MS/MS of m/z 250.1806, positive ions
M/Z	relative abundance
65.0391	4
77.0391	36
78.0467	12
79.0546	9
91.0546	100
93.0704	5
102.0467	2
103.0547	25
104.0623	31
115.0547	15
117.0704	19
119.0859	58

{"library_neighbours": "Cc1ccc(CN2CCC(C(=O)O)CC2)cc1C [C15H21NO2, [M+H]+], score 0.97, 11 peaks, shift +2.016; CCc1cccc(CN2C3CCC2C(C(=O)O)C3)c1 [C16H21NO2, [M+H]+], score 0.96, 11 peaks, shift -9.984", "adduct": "[M+H]+", "candidate_formulas": "C8H23N7S (-1.0 ppm), C15H23NO2 (+1.8 ppm), C12H24FNO3 (-2.8 ppm), C10H24ClN5 (+5.2 ppm), C8H20FN7O (+8.0 ppm)", "formula": "C15H23NO2", "fragments": "119.0859 C9H11+; 91.0546 C7H7+; 77.0391 C6H5+", "smiles": "Cc1ccc(CNCC2(O)CCOCC2)c(C)c1", "name": "4-({[(2,4-dimethylphenyl)methyl]amino}methyl)oxan-4-ol", "instrument": "Bruker timsTOF Pro 2", "collision_energy": "60 eV", "ccs": "164.4"}
